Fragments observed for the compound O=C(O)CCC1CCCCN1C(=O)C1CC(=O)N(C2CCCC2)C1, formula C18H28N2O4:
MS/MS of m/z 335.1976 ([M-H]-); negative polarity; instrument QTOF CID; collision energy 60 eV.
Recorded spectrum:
156.1027 100
166.1234 47
138.0919 34
110.0969 29
194.1185 29
98.0246 17
136.0774 14
178.0869 10
70.0297 6
166.0883 6
81.0219 5
110.0249 4
150.0920 3
82.0299 3
176.1106 2
CCS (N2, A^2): 194.2
